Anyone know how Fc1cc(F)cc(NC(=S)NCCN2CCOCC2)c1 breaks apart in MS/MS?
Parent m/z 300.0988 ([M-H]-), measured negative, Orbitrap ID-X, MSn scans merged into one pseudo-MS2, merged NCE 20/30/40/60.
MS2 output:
# +++ [30-100%]
128.0316 [C6H4F2N-], 88.0193 [C6H2N-]
# ++ [5-30%]
108.0255 [C6H3FN-], 87.0115 [C6HN-], 300.0984 [C13H16F2N3OS-]
